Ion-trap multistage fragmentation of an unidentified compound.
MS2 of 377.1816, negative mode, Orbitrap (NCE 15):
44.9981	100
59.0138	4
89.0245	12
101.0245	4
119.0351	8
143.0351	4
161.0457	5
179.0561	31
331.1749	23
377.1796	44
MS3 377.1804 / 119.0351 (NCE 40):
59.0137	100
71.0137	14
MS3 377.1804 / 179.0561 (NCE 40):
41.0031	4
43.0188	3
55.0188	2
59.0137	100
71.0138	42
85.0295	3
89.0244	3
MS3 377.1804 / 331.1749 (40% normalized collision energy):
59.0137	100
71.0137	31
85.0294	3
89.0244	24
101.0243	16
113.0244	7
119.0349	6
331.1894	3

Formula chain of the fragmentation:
C17H29O9-, minus C13H22O5 gives C4H7O4-
C17H29O9-, minus C11H18O3 gives C6H11O6-
C17H29O9-, minus CH2O2 gives C16H27O7-
1. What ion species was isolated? [M+HCOO]-
2. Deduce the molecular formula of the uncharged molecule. C16H28O7
3. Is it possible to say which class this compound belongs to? Lipids and lipid-like molecules > Prenol lipids > Terpene glycosides
4. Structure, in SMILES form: CC(C)C1=CCC(C)(O)C(OC2OC(CO)C(O)C(O)C2O)C1
